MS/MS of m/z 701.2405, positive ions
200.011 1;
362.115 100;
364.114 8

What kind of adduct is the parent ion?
[2M+Na]+
Which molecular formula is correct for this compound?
C15H21N3O4S
Parent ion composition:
C30H42N6NaO8S2+
What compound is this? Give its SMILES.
CS(=O)(=O)Cc1noc(NC(=O)C2C3CC4CC(C3)CC2C4)n1
Assigned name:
N-[3-(methanesulfonylmethyl)-1,2,4-oxadiazol-5-yl]adamantane-2-carboxamide
Instrument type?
Bruker timsTOF Pro 2
CE:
60 eV
Collision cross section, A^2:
252.7
